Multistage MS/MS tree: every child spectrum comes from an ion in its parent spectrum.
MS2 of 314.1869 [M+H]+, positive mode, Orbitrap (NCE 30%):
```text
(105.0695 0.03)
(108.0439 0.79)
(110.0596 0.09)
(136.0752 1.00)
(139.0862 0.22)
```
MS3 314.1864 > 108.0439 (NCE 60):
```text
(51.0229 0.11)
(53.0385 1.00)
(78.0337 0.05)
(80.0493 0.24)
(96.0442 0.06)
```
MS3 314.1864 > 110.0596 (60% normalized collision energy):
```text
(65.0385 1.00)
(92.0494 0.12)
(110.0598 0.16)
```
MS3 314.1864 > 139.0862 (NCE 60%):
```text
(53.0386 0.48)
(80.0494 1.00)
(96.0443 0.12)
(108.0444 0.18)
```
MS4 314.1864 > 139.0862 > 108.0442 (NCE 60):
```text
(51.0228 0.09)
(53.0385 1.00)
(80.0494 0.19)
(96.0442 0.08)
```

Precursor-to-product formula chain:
C18H24N3O2+ -(C12H18N2O)-> C6H6NO+
C18H24N3O2+ -(C12H16N2O)-> C6H8NO+
C18H24N3O2+ -(C11H13NO)-> C7H11N2O+ -(CH5N)-> C6H6NO+
1. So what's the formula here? C18H23N3O2
2. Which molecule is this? 3-[(2-ETHOXYPYRIDIN-3-YL)METHYL]-3-METHYL-1-(2-PHENYLETHYL)UREA
3. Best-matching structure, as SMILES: CCOc1ncccc1CN(C)C(=O)NCCc1ccccc1
